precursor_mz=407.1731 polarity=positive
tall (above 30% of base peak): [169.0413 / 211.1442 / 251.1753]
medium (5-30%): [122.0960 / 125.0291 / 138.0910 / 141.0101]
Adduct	[M+H]+
Neutral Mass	406.1659
Candidate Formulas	C21H27ClN2O4 (-0.3 ppm), C24H26ClF3 (-4.2 ppm), C14H23F5N4O4 (+4.6 ppm); 69 CHNOPSFCl formulas within 5 ppm
Formula	C21H27ClN2O4
Fragments	251.1753 C14H23N2O2+; 211.1442 C11H19N2O2+; 169.0413 C9H10ClO+; 138.0910 C8H12NO+; 122.0960 C8H12N+
Smiles	CN1CC2(CC3CCC(C2)N3C(=O)C(C)(C)Oc2ccc(Cl)cc2)OCC1=O
Instrument	Orbitrap ID-X
Collision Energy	45% (normalized)
